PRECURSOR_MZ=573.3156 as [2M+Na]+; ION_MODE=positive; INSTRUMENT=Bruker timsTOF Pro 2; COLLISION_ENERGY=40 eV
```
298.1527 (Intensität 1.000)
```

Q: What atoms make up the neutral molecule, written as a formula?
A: C15H21N3O2
Q: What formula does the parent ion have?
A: C30H42N6NaO4+
